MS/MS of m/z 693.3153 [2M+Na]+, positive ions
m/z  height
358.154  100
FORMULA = C20H21N3O2
PRECURSOR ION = C40H42N6NaO4+
FRAGMENTS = 358.154 C20H21N3NaO2+
INSTRUMENT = Bruker timsTOF Pro 2
COLLISION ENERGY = 20/40/60 eV combined
CCS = 261.5
